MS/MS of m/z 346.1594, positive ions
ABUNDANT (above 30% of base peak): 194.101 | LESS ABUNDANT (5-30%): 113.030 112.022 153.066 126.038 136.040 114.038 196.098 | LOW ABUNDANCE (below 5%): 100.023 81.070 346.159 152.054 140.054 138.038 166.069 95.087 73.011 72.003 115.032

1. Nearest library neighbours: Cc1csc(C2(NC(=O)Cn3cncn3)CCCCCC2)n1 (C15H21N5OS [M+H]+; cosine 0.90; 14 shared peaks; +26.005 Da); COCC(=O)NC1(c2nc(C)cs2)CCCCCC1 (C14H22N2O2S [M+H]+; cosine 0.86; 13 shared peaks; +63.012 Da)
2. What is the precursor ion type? [M+H]+
3. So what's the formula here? C18H23N3O2S
4. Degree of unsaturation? 9
5. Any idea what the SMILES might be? c1(C)csc(C2(NC(=O)c3c[nH]c(C)cc3=O)CCCCCC2)n1
6. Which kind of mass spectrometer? Bruker timsTOF Pro 2
7. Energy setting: stepped 20/40/60 eV
8. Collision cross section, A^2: 182.2
